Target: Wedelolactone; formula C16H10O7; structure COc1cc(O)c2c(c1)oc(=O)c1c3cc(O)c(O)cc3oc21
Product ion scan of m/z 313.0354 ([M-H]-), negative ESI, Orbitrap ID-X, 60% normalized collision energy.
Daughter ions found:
158.0368 : 160 | 170.0368 : 200 | 172.0161 : 121 | 186.0316 : 444 | 198.0315 : 344 | 210.0315 : 272 | 213.0186 : 150 | 214.0265 : 385 | 226.0263 : 144 | 242.0212 : 402 | 253.0132 : 123 C14H5O5- | 254.0211 : 166 C14H6O5- | 269.0081 : 582 C14H5O6- | 270.0160 : 499 C14H6O6- | 297.0030 : 256 C15H5O7- | 298.0107 : 999 C15H6O7-
